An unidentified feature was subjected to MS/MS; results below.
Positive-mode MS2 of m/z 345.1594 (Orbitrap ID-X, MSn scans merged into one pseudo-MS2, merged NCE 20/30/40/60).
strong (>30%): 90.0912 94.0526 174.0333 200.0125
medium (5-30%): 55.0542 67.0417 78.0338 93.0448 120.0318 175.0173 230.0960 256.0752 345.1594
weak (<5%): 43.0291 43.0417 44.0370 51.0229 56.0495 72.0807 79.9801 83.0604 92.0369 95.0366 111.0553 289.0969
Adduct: [M+H]+
Neutral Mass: 344.1518
Fragments: 230.0960 C9H16N3O2S+; 200.0125 C6H6N3O3S+; 174.0333 C5H8N3O2S+; 94.0526 C5H6N2+; 90.0912 C4H12NO+
Formula: C14H24N4O4S
Smiles: O=S(=O)(NC(C)(C)C)c1ccc(NC(=O)NC(CC)CO)nc1
